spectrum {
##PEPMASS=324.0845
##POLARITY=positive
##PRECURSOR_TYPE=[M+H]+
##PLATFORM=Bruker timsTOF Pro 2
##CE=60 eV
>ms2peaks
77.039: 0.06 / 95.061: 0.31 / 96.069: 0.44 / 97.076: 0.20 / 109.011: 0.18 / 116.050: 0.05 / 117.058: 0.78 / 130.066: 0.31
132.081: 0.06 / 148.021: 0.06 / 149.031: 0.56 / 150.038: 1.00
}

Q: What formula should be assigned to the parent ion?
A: C14H18N3O2S2+
Q: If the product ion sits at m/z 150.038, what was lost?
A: C6H10N2O2S
Q: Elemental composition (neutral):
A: C14H17N3O2S2
Q: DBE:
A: 8
Q: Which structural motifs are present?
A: aniline nitrogen, sulfonamide, thioether, benzene ring, pyrazole
Q: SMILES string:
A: S(=O)(=O)(c1c(C)n[nH]c1C)N1c2ccccc2SCC1C
Q: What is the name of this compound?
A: 4-[(3,5-dimethyl-1H-pyrazol-4-yl)sulfonyl]-3-methyl-3,4-dihydro-2H-1,4-benzothiazine
